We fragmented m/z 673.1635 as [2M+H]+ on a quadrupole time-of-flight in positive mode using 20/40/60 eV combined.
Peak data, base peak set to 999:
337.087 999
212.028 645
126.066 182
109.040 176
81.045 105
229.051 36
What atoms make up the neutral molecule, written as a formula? C15H14ClFN4O2
Deduced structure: O=C(Cc1ccn[nH]1)NC1CC(=O)N(c2ccc(Cl)c(F)c2)C1
What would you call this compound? N-[1-(4-chloro-3-fluorophenyl)-5-oxopyrrolidin-3-yl]-2-(1H-pyrazol-5-yl)acetamide
